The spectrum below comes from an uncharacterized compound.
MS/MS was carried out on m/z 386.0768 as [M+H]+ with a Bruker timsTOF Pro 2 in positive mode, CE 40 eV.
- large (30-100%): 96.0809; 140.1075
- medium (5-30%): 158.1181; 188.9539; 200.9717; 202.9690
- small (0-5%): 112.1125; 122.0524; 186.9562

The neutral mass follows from [M+H]+ as 386.0768 - 1.0073 = 385.0695 Da.
The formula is C17H21BrFNO3 (+1.7 ppm, RDBE 7).
Breaking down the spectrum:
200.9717 C8H7BrF+, loss of C9H15NO3
186.9562 C7H5BrF+, loss of C10H17NO3
158.1181 C8H16NO2+, loss of C9H6BrFO
140.1075 C8H14NO+, loss of C9H8BrFO2
122.0524 C8H7F+, loss of C9H15BrNO3
96.0809 C6H10N+, loss of C11H12BrFO3
Pieces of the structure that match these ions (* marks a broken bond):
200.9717 *CCc1ccc(Br)cc1F
186.9562 *Cc1ccc(Br)cc1F
158.1181 *N1CCCC(CCC(=O)O)C1
122.0524 *CCc1ccc(*)cc1F
The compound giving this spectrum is 3-{1-[3-(4-bromo-2-fluorophenyl)propanoyl]piperidin-3-yl}propanoic acid, C17H21BrFNO3, SMILES O=C(O)CCC1CCCN(C(=O)CCc2ccc(Br)cc2F)C1.
